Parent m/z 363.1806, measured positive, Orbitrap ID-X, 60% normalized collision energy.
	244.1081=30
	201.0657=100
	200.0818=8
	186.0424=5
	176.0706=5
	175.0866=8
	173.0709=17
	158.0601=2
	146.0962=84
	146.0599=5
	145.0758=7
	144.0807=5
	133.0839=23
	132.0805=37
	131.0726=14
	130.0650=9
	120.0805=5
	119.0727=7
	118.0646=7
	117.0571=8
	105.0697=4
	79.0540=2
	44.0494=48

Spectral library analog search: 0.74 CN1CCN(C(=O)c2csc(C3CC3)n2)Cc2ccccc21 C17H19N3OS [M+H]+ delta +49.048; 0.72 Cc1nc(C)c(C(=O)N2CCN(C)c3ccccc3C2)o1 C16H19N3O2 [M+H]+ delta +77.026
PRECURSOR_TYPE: [M+H]+
What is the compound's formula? C21H22N4O2
Any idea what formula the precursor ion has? C21H23N4O2+
Which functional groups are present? aniline nitrogen, urea, benzene ring, pyridine
Resolved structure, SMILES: C(CN1CCc2ccccc21)NC(=O)Nc1ccc2ccc(=O)n(C)c2c1
